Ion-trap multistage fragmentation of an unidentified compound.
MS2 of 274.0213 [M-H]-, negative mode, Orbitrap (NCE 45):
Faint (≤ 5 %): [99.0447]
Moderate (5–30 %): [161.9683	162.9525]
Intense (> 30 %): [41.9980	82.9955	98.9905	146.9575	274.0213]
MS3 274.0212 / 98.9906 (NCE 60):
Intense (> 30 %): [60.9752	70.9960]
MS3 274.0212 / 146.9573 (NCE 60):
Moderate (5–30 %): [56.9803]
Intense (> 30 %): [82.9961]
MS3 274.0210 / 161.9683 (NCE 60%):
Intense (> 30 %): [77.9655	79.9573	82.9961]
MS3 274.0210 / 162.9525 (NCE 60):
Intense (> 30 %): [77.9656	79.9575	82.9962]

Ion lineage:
C10H12NO4S2-, minus C6H9NO2 gives C4H3O2S2-
C10H12NO4S2-, minus C6H8O2 gives C4H4NO2S2-
Question: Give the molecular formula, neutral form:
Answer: C10H13NO4S2
Question: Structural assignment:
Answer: CC1(C(=O)NS(=O)(=O)c2cccs2)CCOC1
